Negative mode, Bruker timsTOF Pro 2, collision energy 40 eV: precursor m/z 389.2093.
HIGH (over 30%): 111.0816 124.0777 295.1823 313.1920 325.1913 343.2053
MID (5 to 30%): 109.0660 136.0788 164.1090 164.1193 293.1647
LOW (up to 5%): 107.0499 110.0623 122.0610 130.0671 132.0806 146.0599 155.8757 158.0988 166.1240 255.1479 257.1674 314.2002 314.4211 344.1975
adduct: [M+HCOO]-
neutral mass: 344.2100
precursor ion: C21H29N2O5-
formula: C20H28N2O3
rdbe: 8
name: (2S,3R)-N-[(1-benzyl-4-hydroxypyrrolidin-2-yl)methyl]-2-(prop-1-en-2-yl)oxolane-3-carboxamide
smiles: C=C(C)C1OCCC1C(=O)NCC1CC(O)CN1Cc1ccccc1
